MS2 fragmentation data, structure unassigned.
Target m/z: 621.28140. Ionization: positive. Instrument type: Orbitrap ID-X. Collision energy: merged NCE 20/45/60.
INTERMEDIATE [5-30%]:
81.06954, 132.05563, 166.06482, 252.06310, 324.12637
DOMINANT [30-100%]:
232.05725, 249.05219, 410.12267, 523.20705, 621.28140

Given [M+H]+, one obtains M = 621.28140 - 1.0073 = 620.2741 Da.
My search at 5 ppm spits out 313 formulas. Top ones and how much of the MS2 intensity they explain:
C27H40N8O7S +0.1 ppm, 100%
C31H40F3N4O4P +0.3 ppm, 75%
C30H37ClN10O3 +0.4 ppm, 100%
C29H37N10O4P +0.7 ppm, 100%
C33H35F3N6O3 +3.0 ppm, 100%
Candidates C33H35F3N6O3 and C27H40N8O7S share identical fragment coverage; final call C33H35F3N6O3 (+3.0 ppm, RDBE 18).
Peak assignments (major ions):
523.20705 C27H26F3N6O2+, loss of C6H10O
410.12267 C21H15F3N5O+, loss of C12H21NO2
132.05563 C7H6N3+, loss of C26H30F3N3O3
81.06954 C6H9+, loss of C27H27F3N6O3
Final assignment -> IRAK inhibitor 4, C33H35F3N6O3, c1(C(=O)NCCC(C)C)ccc2c(c1)nc(Nc1n[nH]c3ccc(-c4ccccc4OC(F)(F)F)cc13)n2C1CCC(O)CC1
